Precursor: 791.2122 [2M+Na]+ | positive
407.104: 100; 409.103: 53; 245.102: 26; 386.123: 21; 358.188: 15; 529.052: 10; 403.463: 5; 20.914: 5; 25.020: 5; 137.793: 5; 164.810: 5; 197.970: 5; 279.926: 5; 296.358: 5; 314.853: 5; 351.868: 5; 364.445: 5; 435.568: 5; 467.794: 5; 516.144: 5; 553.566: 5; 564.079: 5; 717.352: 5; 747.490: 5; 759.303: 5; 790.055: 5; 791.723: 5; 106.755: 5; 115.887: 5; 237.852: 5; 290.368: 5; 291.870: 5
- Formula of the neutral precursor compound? C18H19F3N2O2S
- Report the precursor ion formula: C36H38F6N4NaO4S2+
- Substructure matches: amide, benzene ring, piperidine, thiazole, trifluoromethyl
- Predicted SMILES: Cc1nc(C2CCN(C(=O)c3cccc(OC(F)(F)F)c3)CC2)sc1C
- MS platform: Bruker timsTOF Pro 2
- Which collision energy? 60 eV
- CCS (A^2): 275.7
